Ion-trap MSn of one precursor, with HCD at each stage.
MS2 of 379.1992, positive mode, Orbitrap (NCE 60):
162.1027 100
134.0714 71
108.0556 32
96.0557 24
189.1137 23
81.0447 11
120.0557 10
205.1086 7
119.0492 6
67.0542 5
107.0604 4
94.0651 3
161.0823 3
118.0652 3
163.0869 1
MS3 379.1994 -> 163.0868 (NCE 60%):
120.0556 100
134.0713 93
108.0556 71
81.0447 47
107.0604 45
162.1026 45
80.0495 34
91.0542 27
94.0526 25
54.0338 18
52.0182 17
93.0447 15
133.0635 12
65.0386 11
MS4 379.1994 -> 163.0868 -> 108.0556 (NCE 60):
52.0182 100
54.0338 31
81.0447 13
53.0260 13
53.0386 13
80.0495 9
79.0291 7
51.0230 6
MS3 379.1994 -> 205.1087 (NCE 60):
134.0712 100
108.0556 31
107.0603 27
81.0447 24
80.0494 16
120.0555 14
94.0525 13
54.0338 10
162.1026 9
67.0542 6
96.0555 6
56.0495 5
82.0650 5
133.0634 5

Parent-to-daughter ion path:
C19H23N8O+ -(C9H10N4)-> C10H13N4O+
Fragmented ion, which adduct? [M+H]+. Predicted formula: C19H22N8O. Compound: 2-[5-(4-methylphenyl)-2H-1,2,3,4-tetrazol-2-yl]-N-[1-(pyridazin-3-yl)piperidin-3-yl]acetamide. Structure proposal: Cc1ccc(-c2nnn(CC(=O)NC3CCCN(c4cccnn4)C3)n2)cc1.
